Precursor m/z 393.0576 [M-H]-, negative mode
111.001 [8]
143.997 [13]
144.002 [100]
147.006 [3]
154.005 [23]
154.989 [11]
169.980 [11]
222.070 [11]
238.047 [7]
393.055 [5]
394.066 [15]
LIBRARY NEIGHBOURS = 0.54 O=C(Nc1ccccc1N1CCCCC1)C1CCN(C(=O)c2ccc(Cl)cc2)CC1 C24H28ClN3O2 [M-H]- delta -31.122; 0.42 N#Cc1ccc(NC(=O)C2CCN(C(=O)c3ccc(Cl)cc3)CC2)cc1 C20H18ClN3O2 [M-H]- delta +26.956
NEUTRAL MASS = 394.0651
FORMULA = C19H17Cl2FN2O2
SMILES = O=C(Nc1ccc(F)c(Cl)c1)C1CCN(C(=O)c2ccc(Cl)cc2)CC1
INSTRUMENT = Bruker timsTOF Pro 2
COLLISION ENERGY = 40 eV
CCS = 207.4
